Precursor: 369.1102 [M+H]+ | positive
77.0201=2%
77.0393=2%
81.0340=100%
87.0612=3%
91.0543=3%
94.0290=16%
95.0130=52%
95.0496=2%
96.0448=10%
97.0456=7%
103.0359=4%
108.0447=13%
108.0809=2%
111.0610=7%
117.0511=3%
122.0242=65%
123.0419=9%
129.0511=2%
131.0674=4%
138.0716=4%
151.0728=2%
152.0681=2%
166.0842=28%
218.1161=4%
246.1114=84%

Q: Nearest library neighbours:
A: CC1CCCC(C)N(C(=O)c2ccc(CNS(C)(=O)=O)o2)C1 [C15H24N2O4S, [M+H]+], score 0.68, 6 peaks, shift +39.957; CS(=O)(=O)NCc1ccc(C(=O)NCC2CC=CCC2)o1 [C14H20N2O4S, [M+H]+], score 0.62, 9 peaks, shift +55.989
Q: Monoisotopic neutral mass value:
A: 368.1018
Q: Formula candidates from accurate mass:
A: C12H14ClFN10O (+1.3 ppm), C14H19F3N2O4S (+3.2 ppm), C19H19F3O2S (-7.8 ppm); 138 CHNOPSFCl formulas within 10 ppm
Q: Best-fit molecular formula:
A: C14H19F3N2O4S
Q: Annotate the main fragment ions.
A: 166.0842 C7H11F3N+, 95.0130 C5H3O2+, 81.0340 C5H5O+
Q: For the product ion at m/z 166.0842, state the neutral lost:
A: C7H9NO4S
Q: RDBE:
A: 5
Q: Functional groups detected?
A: amide; sulfonamide; piperidine; furan; trifluoromethyl
Q: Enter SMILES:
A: CS(=O)(=O)NCc1ccc(C(=O)N2CCC(CC(F)(F)F)CC2)o1
Q: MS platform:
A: Bruker timsTOF Pro 2
Q: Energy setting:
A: 60 eV
Q: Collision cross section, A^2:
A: 178.2
